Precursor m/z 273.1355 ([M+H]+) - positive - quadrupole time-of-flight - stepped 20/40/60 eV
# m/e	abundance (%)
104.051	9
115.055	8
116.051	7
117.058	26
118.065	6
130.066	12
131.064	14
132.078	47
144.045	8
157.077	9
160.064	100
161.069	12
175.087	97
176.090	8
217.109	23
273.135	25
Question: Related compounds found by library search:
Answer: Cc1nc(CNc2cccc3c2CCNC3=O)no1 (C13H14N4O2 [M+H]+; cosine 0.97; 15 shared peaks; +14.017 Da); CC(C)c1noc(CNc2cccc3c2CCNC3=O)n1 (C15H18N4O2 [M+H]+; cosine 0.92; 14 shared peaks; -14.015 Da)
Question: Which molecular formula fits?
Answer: C14H16N4O2
Question: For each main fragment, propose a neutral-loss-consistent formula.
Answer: 217.109 C11H13N4O+, 175.087 C10H11N2O+, 160.064 C9H8N2O+, 130.066 C9H8N+, 117.058 C8H7N+
Question: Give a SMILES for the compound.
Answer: CCc1nc(CNc2cccc3c2CCNC3=O)no1
Question: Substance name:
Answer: 5-{[(5-ethyl-1,2,4-oxadiazol-3-yl)methyl]amino}-1,2,3,4-tetrahydroisoquinolin-1-one
